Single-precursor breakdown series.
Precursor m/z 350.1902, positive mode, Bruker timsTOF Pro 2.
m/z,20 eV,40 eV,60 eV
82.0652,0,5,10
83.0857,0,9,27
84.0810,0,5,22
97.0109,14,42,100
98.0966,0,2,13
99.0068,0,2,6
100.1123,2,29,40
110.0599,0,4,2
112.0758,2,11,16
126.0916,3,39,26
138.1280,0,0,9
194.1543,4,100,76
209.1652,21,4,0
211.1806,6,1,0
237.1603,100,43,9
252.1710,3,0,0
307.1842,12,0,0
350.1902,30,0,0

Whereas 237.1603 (C13H21N2O2+) is the most intense fragment under gentle conditions, 97.0109 (C5H5S+) prevails under harsh ones.
- Which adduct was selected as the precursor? [M+H]+
- Assigned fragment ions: 237.1603 C13H21N2O2+; 209.1652 C12H21N2O+; 194.1543 C12H20NO+; 126.0916 C7H12NO+; 112.0758 C6H10NO+; 100.1123 C6H14N+; 98.0966 C6H12N+; 97.0109 C5H5S+
- Give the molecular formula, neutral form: C18H27N3O2S
- SMILES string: CC1CCN(C(=O)C2CCN(C(=O)NCc3ccsc3)CC2)CC1
